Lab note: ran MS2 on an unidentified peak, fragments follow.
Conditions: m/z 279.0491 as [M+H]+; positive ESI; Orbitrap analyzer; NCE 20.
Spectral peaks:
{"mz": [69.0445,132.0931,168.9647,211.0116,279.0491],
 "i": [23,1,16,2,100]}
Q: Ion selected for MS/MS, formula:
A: C13H16BrN2+
Q: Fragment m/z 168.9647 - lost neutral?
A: C6H10N2
Q: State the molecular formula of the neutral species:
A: C13H15BrN2
Q: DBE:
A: 7
Q: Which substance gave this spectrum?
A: Heme Oxygenase-1-IN-1
Q: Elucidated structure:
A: Brc1ccc(CCCCn2ccnc2)cc1
